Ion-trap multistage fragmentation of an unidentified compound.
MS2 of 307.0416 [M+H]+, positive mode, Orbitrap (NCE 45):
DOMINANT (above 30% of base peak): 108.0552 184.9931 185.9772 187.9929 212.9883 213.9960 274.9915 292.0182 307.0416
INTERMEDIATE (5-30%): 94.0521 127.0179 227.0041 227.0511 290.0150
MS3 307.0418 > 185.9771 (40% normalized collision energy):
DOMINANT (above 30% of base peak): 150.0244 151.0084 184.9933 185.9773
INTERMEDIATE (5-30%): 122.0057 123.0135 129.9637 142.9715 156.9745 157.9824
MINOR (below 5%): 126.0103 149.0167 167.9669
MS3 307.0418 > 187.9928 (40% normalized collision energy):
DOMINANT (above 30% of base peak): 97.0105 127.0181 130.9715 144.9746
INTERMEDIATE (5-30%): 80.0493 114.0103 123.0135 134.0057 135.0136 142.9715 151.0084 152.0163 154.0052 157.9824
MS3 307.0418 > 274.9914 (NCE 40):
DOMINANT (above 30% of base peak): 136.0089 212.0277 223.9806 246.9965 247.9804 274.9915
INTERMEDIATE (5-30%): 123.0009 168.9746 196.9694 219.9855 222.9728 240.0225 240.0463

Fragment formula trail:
C13H12ClN4OS+ -(C6H7N3)-> C7H5ClNOS+
C13H12ClN4OS+ -(CH6N)-> C12H6ClN3OS+
What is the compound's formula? C13H11ClN4OS
Deduced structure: COc1ccc(Cl)c2sc(NCc3ncccn3)nc12
